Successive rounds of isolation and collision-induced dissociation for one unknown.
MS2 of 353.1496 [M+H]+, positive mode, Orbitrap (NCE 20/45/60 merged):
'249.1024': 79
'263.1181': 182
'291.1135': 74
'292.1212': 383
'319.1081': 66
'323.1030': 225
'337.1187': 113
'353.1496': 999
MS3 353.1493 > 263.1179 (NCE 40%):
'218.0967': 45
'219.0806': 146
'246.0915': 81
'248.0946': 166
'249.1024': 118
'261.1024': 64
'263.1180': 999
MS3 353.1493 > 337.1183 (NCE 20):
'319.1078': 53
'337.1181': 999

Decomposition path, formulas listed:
C20H21N2O4+ -(C3H6O3)-> C17H15N2O+
C20H21N2O4+ -(CH4)-> C19H17N2O4+
1. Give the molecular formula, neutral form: C20H20N2O4
2. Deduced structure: COc1cc(-c2cc(-c3cccc(O)c3)cnc2N)cc(OC)c1OC
